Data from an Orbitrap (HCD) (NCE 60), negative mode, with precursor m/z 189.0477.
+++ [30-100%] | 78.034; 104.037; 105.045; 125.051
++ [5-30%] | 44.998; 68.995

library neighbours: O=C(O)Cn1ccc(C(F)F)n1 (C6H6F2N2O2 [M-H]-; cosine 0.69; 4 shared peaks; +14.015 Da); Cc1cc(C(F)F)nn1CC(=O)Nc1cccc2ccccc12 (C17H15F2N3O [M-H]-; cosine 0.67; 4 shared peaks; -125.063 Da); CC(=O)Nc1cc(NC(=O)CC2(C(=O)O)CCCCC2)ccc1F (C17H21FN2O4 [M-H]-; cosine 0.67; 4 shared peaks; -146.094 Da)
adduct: [M-H]-
formula: C7H8F2N2O2
smiles: Cc1cc(C(F)F)nn1CC(=O)O
